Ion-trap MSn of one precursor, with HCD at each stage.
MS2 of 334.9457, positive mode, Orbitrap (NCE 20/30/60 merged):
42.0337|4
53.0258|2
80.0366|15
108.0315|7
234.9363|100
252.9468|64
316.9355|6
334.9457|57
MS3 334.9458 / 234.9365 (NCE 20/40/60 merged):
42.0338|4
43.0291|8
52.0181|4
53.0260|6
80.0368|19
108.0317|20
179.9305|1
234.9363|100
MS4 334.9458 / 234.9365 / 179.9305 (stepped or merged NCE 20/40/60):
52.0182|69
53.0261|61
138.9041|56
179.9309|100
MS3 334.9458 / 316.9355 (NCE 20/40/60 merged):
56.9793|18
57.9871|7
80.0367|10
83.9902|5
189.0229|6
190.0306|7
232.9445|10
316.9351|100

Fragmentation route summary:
C8H8IN4OS+, minus C3H4N2S gives C5H4IN2O+, minus C2HNO gives C3H3IN+
C8H8IN4OS+, minus H2O gives C8H6IN4S+
{"adduct": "[M+H]+", "formula": "C8H7IN4OS", "smiles": "Cn1cc(I)c(C(=O)Nc2nccs2)n1"}
